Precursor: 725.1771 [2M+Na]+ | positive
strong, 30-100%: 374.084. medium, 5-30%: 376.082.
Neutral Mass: 351.0941
Formula: C17H18FNO4S
Instrument: Bruker timsTOF Pro 2
Collision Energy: stepped 20/40/60 eV
Ccs: 245.0
